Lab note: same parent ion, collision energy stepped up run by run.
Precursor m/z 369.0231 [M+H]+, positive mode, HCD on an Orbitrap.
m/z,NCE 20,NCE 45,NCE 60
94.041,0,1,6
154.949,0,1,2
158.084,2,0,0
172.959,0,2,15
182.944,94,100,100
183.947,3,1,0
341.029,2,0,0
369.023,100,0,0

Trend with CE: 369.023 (C18H14BrN2O2+) dominant early, 182.944 (C7H4BrO+) dominant late.
1. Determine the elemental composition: C18H13BrN2O2
2. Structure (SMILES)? O=C(c1ccc(Br)cc1)N1CCc2cc(-c3ccno3)ccc21
3. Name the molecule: 1-(4-BROMOBENZOYL)-5-(1,2-OXAZOL-5-YL)-2,3-DIHYDRO-1H-INDOLE
